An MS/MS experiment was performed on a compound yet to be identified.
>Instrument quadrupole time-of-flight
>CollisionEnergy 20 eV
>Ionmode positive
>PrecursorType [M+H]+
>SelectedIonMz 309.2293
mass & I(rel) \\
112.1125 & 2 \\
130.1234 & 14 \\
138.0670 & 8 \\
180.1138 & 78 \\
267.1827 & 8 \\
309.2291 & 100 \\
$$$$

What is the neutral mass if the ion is [M+H]+? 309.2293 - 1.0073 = 308.2220 Da.
Entry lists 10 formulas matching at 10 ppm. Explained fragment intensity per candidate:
C9H28N10S +0.4 ppm, 87%
C13H29FN4O3 -1.1 ppm, 100%
C16H28N4O2 +2.6 ppm, 100%
C14H33N2O3P -2.8 ppm, 100%
C15H33ClN2O2 -3.3 ppm, 98%
Result: C16H28N4O2 (+2.6 ppm, RDBE 5). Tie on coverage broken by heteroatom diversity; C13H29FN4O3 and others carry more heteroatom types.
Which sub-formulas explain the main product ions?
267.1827 C13H23N4O2+, loss of propene (C3H6)
180.1138 C9H14N3O+, loss of C7H15NO
138.0670 C6H8N3O+, loss of C10H21NO
130.1234 C7H16NO+, loss of C9H13N3O
Fragment-to-structure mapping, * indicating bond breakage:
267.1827 *n1nc(C)c(NC(=O)N2CCC(C(C)O)CC2)c1C
180.1138 *C(=O)Nc1c(C)nn(C(C)C)c1C
138.0670 *C(=O)Nc1c(C)nn(*)c1C
130.1234 *N1CCC(C(C)O)CC1
These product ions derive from Cc1nn(C(C)C)c(C)c1NC(=O)N1CCC(C(C)O)CC1, molecular formula C16H28N4O2.
